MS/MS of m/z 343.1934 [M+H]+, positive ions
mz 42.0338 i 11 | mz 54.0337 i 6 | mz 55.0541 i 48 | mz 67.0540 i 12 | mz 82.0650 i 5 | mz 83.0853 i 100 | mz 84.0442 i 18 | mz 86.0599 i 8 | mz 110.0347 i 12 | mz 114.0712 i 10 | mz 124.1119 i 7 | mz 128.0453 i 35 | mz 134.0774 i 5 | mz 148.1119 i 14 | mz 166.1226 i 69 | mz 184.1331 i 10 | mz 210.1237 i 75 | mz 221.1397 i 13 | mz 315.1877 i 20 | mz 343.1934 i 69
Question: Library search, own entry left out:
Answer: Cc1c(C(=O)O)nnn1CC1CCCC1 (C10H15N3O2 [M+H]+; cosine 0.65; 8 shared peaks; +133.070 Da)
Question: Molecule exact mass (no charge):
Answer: 342.1867
Question: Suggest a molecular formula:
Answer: C16H24F2N4O2
Question: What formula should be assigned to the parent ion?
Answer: C16H25F2N4O2+
Question: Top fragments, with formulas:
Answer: 221.1397 C11H17N4O+, 84.0442 C4H6NO+, 83.0853 C6H11+, 67.0540 C5H7+, 55.0541 C4H7+
Question: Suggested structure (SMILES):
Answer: Cc1c(C(=O)N2CCC(F)(F)C(CO)C2)nnn1CC1CCCC1
Question: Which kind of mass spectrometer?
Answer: Orbitrap ID-X, MSn scans merged into one pseudo-MS2
Question: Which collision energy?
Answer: NCE 20/30/40/60 merged
